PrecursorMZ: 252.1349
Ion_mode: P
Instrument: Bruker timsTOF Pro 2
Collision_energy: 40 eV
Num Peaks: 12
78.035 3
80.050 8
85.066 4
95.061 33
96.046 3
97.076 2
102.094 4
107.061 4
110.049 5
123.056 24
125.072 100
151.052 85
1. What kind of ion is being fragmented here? [M+H]+
2. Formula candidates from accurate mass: C12H17N3O3 (+2.5 ppm), C10H19F2N3S (+3.4 ppm), C7H18ClN7O (+5.9 ppm); 9 CHNOPSFCl formulas within 10 ppm
3. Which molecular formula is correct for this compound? C12H17N3O3
4. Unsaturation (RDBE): 6
5. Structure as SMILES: Cn1cccc(NC(=O)NCC2CCCO2)c1=O
